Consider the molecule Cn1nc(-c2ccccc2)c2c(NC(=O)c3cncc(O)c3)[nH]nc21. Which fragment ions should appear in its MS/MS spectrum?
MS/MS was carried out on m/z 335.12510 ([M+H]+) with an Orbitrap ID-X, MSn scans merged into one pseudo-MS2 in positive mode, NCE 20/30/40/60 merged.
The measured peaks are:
5-30%:
94.02872, 95.03657, 116.04946, 127.04161
30-100%:
96.04435, 139.05022, 170.07137, 197.08231
